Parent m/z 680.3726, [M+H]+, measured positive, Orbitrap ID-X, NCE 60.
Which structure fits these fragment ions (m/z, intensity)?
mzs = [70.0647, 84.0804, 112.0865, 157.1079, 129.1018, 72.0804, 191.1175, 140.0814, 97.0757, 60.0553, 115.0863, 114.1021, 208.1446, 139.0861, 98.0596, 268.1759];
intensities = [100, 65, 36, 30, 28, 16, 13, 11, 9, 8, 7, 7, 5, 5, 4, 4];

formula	C30H49N9O9
diagnostic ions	72.0804 = valine immonium
class	Organic acids and derivatives > Carboxylic acids and derivatives > Amino acids, peptides, and analogues
smiles	CC(C)C(NC(=O)C(CC(=O)O)NC(=O)C(CCCCN)NC(=O)C(N)CCCN=C(N)N)C(=O)NC(Cc1ccc(O)cc1)C(=O)O
name	Thymopentin
